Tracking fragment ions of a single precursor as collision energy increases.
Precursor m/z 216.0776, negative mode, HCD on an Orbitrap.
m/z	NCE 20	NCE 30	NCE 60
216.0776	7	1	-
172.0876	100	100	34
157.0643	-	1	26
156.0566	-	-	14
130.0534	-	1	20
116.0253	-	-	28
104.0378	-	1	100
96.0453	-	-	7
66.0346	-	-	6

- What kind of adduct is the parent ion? [M-H]-
- Main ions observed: 172.0876 C10H10N3-, 157.0643 C9H7N3-, 156.0566 C9H6N3-, 130.0534 C8H6N2-, 116.0253 C6H2N3-
- What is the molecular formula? C11H11N3O2
- Give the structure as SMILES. Cn1ncc2c(C(=O)O)cc(C3CC3)nc21
